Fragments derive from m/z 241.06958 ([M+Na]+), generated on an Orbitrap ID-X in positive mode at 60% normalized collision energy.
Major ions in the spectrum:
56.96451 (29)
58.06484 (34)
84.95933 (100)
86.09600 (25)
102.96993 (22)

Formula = C10H10N4O2
Rdbe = 8
Smiles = Cc1cnc(-c2ccn(C)n2)nc1C(=O)O
